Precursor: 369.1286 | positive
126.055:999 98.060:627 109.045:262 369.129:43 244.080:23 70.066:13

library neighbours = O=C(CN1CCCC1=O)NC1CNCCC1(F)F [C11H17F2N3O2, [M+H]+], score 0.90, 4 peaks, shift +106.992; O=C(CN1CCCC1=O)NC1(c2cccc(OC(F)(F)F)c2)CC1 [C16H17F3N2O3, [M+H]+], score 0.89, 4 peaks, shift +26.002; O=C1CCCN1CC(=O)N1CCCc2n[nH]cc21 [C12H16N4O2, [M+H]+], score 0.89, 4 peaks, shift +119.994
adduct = [M+H]+
formula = C17H21FN2O4S
fragments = 126.055 C6H8NO2+; 109.045 C7H6F+; 98.060 C5H8NO+
smiles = O=C1CCCN1CC(=O)N(Cc1ccccc1F)C1CCS(=O)(=O)C1
instrument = Bruker timsTOF Pro 2
collision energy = 20 eV
ccs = 181.0
